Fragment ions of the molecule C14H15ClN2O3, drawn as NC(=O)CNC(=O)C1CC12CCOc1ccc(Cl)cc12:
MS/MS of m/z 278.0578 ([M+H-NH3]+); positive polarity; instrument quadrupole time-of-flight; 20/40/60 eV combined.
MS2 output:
115.055 <13> (C9H7+)
125.016 <8> (C7H6Cl+)
127.054 <3> (C10H7+)
128.062 <8> (C10H8+)
129.071 <16> (C10H9+)
157.065 <9> (C11H9O+)
158.073 <22>
165.011 <34> (C9H6ClO+)
168.058 <9>
171.045 <5> (C11H7O2+)
178.019 <13> (C10H7ClO+)
185.061 <16> (C12H9O2+)
186.068 <8>
193.042 <22> (C11H10ClO+)
203.026 <5> (C12H8ClO+)
221.038 <100> (C12H10ClO2+)
